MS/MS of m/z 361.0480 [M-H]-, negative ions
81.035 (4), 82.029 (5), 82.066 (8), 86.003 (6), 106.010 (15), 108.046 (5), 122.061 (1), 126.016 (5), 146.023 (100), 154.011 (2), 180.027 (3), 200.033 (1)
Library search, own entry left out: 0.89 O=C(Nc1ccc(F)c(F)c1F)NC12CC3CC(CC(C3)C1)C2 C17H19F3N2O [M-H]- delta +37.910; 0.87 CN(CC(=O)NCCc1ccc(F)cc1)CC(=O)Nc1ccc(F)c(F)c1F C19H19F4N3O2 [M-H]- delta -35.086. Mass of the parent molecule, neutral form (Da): 362.0548. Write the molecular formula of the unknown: C14H13F3N2O4S. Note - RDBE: 8. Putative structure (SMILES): Cc1cc(CS(=O)(=O)C(C)C(=O)Nc2ccc(F)c(F)c2F)no1. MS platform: Bruker timsTOF Pro 2. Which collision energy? 60 eV. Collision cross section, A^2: 173.6.
